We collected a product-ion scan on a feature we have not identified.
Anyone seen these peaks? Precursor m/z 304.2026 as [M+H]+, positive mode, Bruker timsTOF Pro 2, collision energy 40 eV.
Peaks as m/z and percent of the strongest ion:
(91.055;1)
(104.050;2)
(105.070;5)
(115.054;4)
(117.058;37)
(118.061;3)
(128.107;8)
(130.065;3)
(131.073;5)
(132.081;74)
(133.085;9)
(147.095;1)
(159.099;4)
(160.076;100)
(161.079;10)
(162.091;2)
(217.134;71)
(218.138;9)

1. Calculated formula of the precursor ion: C17H26N3O2+
2. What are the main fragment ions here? 217.134 C13H17N2O+; 160.076 C10H10NO+; 132.081 C9H10N+; 131.073 C9H9N+; 128.107 C7H14NO+; 117.058 C8H7N+; 115.054 C9H7+
3. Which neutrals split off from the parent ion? C4H9NO (morpholine) to 217.134
4. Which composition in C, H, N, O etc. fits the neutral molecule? C17H25N3O2
5. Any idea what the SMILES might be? Cc1nc(C2CC2)ccc1C(=O)NC(C)CN1CCOCC1
6. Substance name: 6-cyclopropyl-2-methyl-N-[1-(morpholin-4-yl)propan-2-yl]pyridine-3-carboxamide
